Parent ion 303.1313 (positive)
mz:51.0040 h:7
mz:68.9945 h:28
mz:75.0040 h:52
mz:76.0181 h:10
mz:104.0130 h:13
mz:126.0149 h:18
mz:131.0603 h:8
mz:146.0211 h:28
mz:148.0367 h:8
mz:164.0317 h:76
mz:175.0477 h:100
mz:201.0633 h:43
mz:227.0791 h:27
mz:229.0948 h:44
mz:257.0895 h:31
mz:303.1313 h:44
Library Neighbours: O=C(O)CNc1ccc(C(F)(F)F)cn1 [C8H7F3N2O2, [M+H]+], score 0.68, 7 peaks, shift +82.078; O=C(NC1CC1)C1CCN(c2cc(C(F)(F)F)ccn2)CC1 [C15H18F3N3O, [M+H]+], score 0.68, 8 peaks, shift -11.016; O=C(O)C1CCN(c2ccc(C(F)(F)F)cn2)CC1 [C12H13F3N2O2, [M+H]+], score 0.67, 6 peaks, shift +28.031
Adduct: [M+H]+
Formula: C14H17F3N2O2
Fragments: 257.0895 C12H12F3N2O+; 229.0948 C11H12F3N2+; 201.0633 C9H8F3N2+; 175.0477 C7H6F3N2+; 146.0211 C6H3F3N+
Smiles: CCOC(=O)C1CCN(c2ccc(C(F)(F)F)cn2)CC1
Instrument: Orbitrap ID-X, MSn scans merged into one pseudo-MS2
Collision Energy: NCE 20/30/40/45/60 merged
